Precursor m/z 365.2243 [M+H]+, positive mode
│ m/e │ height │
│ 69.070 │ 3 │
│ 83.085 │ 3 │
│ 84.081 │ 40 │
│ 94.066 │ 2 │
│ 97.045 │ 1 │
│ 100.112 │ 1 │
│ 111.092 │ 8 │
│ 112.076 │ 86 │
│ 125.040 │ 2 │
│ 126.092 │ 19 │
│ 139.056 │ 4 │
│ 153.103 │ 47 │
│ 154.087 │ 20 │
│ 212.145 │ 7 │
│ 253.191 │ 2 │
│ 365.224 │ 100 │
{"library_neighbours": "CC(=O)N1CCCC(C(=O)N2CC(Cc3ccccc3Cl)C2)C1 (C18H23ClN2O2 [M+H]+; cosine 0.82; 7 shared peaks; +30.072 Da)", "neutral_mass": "364.2162", "formula": "C20H29FN2O3", "groups": "amide; benzene ring; piperidine; aryl fluoride", "smiles": "CC(=O)N1CCCC(C(=O)NC(COc2ccccc2F)C(C)(C)C)C1", "instrument": "Bruker timsTOF Pro 2", "collision_energy": "stepped 20/40/60 eV", "ccs": "186.2"}
